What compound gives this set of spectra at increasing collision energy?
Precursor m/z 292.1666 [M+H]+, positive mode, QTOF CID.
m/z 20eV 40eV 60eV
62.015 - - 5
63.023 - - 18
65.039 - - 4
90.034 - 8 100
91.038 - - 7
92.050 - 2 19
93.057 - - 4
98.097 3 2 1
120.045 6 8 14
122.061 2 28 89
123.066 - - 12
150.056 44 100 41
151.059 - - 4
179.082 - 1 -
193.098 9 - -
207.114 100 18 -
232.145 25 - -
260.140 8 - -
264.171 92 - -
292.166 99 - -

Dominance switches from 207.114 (C11H15N2O2+) to 90.034 (C6H4N+) across the collision energy range.
Fragments	264.171 C14H22N3O2+, 232.145 C13H18N3O+, 207.114 C11H15N2O2+, 150.056 C8H8NO2+, 122.061 C7H8NO+, 120.045 C7H6NO+, 92.050 C6H6N+, 90.034 C6H4N+
Formula	C15H21N3O3
Smiles	CCC1C(=O)NCCCN1C(=O)c1cncc(COC)c1
Name	(3S)-3-ethyl-4-[5-(methoxymethyl)pyridine-3-carbonyl]-1,4-diazepan-2-one
